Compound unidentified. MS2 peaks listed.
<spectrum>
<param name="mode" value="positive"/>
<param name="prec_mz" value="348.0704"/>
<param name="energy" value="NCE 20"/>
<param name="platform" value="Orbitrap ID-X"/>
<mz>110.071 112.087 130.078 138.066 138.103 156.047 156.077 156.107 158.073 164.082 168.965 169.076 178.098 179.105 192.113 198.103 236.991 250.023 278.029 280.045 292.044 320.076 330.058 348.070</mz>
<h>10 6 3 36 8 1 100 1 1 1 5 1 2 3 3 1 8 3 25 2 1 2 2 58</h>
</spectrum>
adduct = [M+H]+
neutral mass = 347.0633
precursor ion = C16H19BrN3O+
fragments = 278.029 C12H13BrN3+, 236.991 C11H10BrO+, 138.103 C7H12N3+, 138.066 C6H8N3O+, 110.071 C5H8N3+
formula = C16H18BrN3O
rdbe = 9
groups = amide, benzene ring, pyrazole, aryl bromide
smiles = Brc1ccccc1CC1(C(=O)N(C)c2ccn(C)n2)CC1
